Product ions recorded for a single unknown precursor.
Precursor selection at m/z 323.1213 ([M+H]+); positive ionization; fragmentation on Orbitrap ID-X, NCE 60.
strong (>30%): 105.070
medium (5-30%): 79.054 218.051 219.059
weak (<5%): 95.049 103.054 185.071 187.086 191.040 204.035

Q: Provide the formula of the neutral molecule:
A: C19H18N2OS
Q: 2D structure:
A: COc1ccc(-c2ccc(SCc3ccccc3C)nn2)cc1
